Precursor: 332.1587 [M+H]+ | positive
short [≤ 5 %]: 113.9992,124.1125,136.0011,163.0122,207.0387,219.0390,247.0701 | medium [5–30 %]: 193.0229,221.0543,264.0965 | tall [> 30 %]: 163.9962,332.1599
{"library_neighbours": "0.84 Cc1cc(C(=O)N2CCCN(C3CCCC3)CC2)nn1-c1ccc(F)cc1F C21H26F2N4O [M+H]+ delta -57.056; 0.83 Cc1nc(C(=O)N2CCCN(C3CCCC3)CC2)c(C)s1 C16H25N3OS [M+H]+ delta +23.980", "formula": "C15H20F3N3O2", "smiles": "O=C(c1ncoc1C(F)(F)F)N1CCCN(C2CCCC2)CC1", "instrument": "Bruker timsTOF Pro 2", "collision_energy": "20/40/60 eV combined", "ccs": "168.6"}
